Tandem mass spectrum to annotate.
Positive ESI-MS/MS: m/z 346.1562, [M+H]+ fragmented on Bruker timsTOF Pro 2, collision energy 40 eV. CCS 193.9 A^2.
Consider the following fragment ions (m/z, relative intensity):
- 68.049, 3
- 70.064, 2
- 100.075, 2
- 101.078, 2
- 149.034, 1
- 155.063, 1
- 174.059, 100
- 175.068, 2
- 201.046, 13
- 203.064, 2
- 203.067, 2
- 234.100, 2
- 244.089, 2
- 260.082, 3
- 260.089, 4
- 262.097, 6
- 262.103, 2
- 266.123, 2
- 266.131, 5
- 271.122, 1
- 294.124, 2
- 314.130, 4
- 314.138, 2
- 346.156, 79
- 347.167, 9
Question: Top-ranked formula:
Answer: C18H20FN3O3
Question: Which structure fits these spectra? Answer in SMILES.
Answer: COCC1CC(OC)CN1C(=O)c1ccc(-c2cncnc2)cc1F
Question: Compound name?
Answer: 5-{3-fluoro-4-[(2S,4R)-4-methoxy-2-(methoxymethyl)pyrrolidine-1-carbonyl]phenyl}pyrimidine
